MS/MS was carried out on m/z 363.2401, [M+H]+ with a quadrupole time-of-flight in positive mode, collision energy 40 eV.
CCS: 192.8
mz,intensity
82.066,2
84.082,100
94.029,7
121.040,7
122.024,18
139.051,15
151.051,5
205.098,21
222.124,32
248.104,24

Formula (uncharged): C19H30N4O3
Identify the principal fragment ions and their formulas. 248.104 C12H14N3O3+; 222.124 C11H16N3O2+; 205.098 C11H13N2O2+; 139.051 C6H7N2O2+; 122.024 C6H4NO2+; 121.040 C6H5N2O+; 94.029 C5H4NO+; 84.082 C5H10N+
Characteristic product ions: 84.082 = tetrahydropyridinium (piperidine type)
Structure, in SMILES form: CC(C)Oc1cccc(C(=O)NC2CCN(C(=O)NC(C)(C)C)CC2)n1
